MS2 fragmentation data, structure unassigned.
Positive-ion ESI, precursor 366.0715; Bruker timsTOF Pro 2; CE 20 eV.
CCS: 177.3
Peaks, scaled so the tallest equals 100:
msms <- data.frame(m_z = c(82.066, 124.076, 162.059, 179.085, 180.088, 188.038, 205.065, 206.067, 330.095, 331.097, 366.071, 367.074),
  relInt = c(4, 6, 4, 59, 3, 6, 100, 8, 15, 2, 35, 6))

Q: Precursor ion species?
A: [M+H]+
Q: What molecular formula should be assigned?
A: C13H20ClN3O3S2
Q: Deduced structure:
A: s1c(Cl)ccc1CCNC(=O)N1CCC(CS(N)(=O)=O)CC1
Q: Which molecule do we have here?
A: N-[2-(5-chlorothiophen-2-yl)ethyl]-4-(sulfamoylmethyl)piperidine-1-carboxamide
